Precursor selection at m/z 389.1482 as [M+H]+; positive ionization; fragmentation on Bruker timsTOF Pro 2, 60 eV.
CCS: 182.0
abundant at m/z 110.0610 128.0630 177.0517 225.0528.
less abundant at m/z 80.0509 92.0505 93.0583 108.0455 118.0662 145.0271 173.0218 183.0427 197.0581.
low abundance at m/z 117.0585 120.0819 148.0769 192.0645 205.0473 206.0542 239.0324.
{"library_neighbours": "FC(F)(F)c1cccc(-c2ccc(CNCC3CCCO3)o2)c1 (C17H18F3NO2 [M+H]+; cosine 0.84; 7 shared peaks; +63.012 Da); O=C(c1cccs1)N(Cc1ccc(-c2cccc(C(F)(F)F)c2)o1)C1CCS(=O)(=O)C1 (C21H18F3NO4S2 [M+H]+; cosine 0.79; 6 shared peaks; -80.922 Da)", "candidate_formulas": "C18H20F4N2O3 (-0.2 ppm), C12H22F2N4O8 (+0.9 ppm), C21H19F3N2O2 (+2.7 ppm), C19H16N8O2 (+3.4 ppm), C23H26ClFS (-4.8 ppm); 125 CHNOPSFCl formulas within 10 ppm", "formula": "C21H19F3N2O2", "precursor_ion": "C21H20F3N2O2+", "fragments": "225.0528 C12H8F3O+, 206.0542 C12H8F2O+, 197.0581 C11H8F3+, 183.0427 C10H6F3+, 145.0271 C7H4F3+", "smiles": "c1(C(F)(F)F)ccc(-c2ccc(CNC3CCOC3c3cccnc3)o2)cc1"}
